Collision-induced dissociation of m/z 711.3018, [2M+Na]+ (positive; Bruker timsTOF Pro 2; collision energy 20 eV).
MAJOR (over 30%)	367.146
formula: C19H24N2O2S
